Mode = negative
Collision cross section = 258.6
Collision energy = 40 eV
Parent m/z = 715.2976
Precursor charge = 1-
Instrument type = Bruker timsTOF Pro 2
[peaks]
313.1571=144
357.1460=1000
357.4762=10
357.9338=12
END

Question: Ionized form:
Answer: [2M-H]-
Question: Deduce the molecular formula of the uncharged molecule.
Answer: C19H22N2O5
Question: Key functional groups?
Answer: carboxylic acid, amide, benzene ring
Question: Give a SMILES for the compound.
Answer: Cc1cc(C2(NC(=O)CCc3ccccc3C(=O)O)CCOCC2)on1
